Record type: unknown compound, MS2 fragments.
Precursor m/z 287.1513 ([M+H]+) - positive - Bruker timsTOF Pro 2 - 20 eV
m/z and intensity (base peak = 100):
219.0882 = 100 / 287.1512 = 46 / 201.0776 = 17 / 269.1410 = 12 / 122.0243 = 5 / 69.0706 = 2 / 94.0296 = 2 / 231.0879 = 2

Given [M+H]+, one obtains M = 287.1513 - 1.0073 = 286.1440 Da.
Even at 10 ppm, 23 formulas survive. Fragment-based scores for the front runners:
C13H23N2O3P -2.1 ppm, 100%
C7H20ClFN8O +2.7 ppm, 99%
C14H23ClN2O2 -2.7 ppm, 96%
C15H18N4O2 +3.7 ppm, 100%
Tie-break: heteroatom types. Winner C15H18N4O2 (+3.7 ppm, RDBE 9); runner-up C13H23N2O3P needs more element kinds.
Explained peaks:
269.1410 C15H17N4O+, loss of water (H2O)
219.0882 C10H11N4O2+, loss of C5H8
201.0776 C10H9N4O+, loss of C5H10O
122.0243 C6H4NO2+, loss of C9H15N3
Here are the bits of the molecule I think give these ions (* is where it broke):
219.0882 *n1nc(NC(=O)c2cccc(=O)[nH]2)cc1C
122.0243 *C(=O)c1cccc(=O)[nH]1
Output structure Cc1cc(NC(=O)c2cccc(=O)[nH]2)nn1C(C)C1CC1, formula C15H18N4O2.
